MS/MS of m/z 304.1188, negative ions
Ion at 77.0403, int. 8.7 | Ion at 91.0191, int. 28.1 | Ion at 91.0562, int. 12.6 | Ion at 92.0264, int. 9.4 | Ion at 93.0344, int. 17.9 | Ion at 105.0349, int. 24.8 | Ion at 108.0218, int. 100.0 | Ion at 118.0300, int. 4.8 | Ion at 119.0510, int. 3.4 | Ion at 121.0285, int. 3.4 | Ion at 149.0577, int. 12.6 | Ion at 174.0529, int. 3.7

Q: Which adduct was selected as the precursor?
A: [M-H]-
Q: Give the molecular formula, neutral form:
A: C16H19NO5
Q: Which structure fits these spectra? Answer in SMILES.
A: O=C(O)CC1CCCN1C(=O)c1ccc2c(c1)OCCCO2
Q: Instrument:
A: Bruker timsTOF Pro 2
Q: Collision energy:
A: 60 eV
Q: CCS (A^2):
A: 169.8
